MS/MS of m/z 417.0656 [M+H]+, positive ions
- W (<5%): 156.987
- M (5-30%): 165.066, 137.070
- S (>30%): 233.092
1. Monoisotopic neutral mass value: 416.0598
2. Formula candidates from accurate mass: C21H18ClFN2S2 (-0.2 ppm), C20H17ClN2O4S (-3.4 ppm), C10H21Cl2F3N6S2 (-3.6 ppm); 146 CHNOPSFCl formulas within 5 ppm
3. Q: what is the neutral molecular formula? C20H17ClN2O4S
4. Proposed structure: COc1ccc(NC(=O)c2ccco2)cc1NC(=O)CSc1ccc(Cl)cc1
5. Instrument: Orbitrap ID-X
6. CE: NCE 30
